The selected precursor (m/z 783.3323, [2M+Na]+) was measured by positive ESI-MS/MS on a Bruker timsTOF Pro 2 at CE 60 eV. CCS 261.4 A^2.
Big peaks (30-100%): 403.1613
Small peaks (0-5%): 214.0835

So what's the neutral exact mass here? 380.1712
Deduce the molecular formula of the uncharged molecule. C20H23F3N2O2
What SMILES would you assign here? CCOCc1ccccc1CNC(=O)N(C)Cc1ccc(C(F)(F)F)cc1
